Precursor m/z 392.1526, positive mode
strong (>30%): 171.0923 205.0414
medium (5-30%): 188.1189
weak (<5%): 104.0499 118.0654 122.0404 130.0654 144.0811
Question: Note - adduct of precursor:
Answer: [M+H]+
Question: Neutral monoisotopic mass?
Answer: 391.1445
Question: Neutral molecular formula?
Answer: C21H18FN5O2
Question: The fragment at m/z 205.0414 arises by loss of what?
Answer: C11H13N3
Question: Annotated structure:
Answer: O=C(NCCc1ccn(-c2ccccc2)n1)c1nn(-c2ccc(F)cc2)cc1O
Question: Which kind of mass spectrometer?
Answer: Bruker timsTOF Pro 2
Question: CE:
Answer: 40 eV
Question: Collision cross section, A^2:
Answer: 196.5
